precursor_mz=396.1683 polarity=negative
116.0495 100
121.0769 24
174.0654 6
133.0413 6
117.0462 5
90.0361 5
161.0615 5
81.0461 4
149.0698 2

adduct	[M+HCOO]-
candidate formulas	C19H21N5O2 (+1.6 ppm), C19H29NOS2 (+3.0 ppm), C14H22ClN9 (+4.1 ppm), C14H21F4N5O (+5.3 ppm); 41 CHNOPSFCl formulas within 10 ppm
formula	C19H21N5O2
smiles	c12ccccn1cc(C(=O)NCC1CC(=O)N(C)C1c1cnn(C)c1)c2
instrument	Bruker timsTOF Pro 2
collision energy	60 eV
ccs	192.0
